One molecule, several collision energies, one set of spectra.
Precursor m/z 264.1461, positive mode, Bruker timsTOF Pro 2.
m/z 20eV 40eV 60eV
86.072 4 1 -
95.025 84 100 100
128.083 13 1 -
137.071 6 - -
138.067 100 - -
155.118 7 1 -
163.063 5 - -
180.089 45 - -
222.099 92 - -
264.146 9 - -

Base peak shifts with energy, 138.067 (C6H8N3O+) first, then 95.025 (C4H3N2O+) at the top of the ramp.
{"adduct": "[M+H]+", "fragments": "222.099 C9H12N5O2+; 180.089 C7H10N5O+; 138.067 C6H8N3O+; 128.083 C5H10N3O+; 95.025 C4H3N2O+", "formula": "C12H17N5O2", "smiles": "C(c1noc(C)n1)N(C)C(=O)c1ccnn1C(C)C"}
